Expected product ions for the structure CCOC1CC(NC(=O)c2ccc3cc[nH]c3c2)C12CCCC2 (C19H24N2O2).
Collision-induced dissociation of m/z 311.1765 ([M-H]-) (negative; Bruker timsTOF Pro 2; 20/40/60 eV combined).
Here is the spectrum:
Low abundance (0-5%): m/z 114.035, 141.047, 142.067, 171.057
Less abundant (5-30%): m/z 115.043, 185.073, 239.119
Abundant (30-100%): m/z 116.051, 311.177
CCS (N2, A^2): 187.1
